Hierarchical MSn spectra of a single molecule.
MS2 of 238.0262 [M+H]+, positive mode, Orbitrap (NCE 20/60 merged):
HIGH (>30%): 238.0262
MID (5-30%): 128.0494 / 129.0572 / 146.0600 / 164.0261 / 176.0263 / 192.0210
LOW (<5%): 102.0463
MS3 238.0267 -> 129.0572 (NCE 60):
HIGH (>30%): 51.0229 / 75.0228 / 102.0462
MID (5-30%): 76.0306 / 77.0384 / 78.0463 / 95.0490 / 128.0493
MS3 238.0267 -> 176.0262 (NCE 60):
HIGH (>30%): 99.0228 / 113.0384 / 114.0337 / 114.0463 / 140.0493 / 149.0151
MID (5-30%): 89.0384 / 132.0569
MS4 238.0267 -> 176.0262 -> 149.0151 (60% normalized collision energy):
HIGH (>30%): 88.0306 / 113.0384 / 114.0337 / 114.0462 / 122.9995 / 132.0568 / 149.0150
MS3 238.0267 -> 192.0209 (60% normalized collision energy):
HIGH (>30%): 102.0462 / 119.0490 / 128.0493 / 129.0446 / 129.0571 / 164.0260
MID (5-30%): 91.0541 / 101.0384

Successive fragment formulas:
C11H9ClNO3+ -(C2H2ClO3)-> C9H7N+
C11H9ClNO3+ -(CH2O3)-> C10H7ClN+ -(CHN)-> C9H6Cl+
C11H9ClNO3+ -(CH2O2)-> C10H7ClNO+
Formula	C11H8ClNO3
Smiles	Cn1cc(C(=O)O)c(=O)c2cc(Cl)ccc21
